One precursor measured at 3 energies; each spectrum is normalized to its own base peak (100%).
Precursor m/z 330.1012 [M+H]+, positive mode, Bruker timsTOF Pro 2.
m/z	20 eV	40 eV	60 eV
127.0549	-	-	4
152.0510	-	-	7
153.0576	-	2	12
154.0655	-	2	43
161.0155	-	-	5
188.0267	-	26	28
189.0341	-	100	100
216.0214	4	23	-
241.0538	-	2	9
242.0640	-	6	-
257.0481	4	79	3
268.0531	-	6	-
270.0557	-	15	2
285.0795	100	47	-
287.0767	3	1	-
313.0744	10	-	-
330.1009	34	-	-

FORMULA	C17H16ClN3O2
SMILES	NC(=O)C1(NC(=O)c2cncc(-c3ccc(Cl)cc3)c2)CCC1
